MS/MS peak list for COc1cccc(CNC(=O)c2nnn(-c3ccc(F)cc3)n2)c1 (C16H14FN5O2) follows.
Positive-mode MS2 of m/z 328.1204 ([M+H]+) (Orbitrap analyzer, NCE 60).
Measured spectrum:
#	mass/charge	height %
1	240.069	15
2	239.062	3
3	212.074	30
4	211.067	17
5	176.070	9
6	158.060	4
7	146.060	3
8	134.060	2
9	121.064	100
10	116.049	3
11	112.055	4
12	111.047	16
13	110.040	92
14	106.041	4
15	105.044	4
16	95.049	6
17	91.054	39
18	83.029	69
19	78.046	3
20	65.038	3
